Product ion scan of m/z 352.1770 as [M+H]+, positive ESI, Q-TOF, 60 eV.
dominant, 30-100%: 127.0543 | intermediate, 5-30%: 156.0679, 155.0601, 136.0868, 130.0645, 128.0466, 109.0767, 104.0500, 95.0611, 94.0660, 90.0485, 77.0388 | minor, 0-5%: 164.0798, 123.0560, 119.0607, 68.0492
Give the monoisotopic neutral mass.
351.1695
Assign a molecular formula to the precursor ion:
C19H22N5O2+
Key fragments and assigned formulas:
156.0679 C10H8N2+, 136.0868 C7H10N3+, 104.0500 C7H6N+, 94.0660 C6H8N+, 77.0388 C6H5+
m/z 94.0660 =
C6H8N+
Candidate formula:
C19H21N5O2
Total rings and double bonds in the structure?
12
Which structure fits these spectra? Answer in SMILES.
COCCn1nc(C)c(NC(=O)c2cnnc(-c3ccccc3)c2)c1C
